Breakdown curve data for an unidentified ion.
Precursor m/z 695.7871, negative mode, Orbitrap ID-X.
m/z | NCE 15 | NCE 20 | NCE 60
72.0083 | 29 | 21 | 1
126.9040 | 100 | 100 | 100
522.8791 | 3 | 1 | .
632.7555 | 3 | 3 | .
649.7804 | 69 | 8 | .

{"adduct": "[M+HCOO]-", "fragments": "649.7804 C15H11I3NO4-, 72.0083 C2H2NO2-", "formula": "C15H12I3NO4", "smiles": "NC(Cc1cc(I)c(Oc2ccc(O)c(I)c2)c(I)c1)C(=O)O", "name": "liothyronine", "reported_from": "Homo sapiens"}
